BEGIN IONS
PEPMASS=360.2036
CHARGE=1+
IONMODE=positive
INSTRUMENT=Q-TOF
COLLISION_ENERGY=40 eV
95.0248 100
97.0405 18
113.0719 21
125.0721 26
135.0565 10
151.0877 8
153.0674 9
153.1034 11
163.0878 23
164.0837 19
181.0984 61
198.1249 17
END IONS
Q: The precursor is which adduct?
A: [M+H]+
Q: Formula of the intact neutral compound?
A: C18H25N5O3
Q: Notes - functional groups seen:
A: amide, pyrazole
Q: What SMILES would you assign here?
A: CCn1cc(OC2COCC2NC(=O)c2ccnn2CC2CCC2)cn1
